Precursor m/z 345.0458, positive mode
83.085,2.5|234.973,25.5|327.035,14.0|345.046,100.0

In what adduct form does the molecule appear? [M+H]+. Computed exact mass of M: 344.0386. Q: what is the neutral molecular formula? C13H17IN2O. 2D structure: Cc1nc(NC(=O)C2CCCCC2)ccc1I. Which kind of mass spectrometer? Orbitrap ID-X. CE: NCE 20.
